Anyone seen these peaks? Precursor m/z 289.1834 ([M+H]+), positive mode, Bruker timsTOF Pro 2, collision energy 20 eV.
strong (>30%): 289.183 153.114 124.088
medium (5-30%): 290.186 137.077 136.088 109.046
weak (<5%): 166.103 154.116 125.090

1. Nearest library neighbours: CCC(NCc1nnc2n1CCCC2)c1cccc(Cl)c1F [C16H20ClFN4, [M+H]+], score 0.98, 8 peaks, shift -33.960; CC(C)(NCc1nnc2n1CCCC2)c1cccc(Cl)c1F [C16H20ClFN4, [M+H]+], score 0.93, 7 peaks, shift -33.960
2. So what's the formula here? C16H21FN4
3. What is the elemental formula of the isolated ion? C16H22FN4+
4. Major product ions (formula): 166.103 C10H13FN+, 153.114 C7H13N4+, 137.077 C9H10F+, 136.088 C7H10N3+, 124.088 C6H10N3+, 109.046 C7H6F+
5. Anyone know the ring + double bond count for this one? 8
6. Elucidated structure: CCC(NCc1nnc2n1CCCC2)c1ccccc1F
7. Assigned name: [1-(2-fluorophenyl)propyl]({5H,6H,7H,8H-[1,2,4]triazolo[4,3-a]pyridin-3-yl}methyl)amine
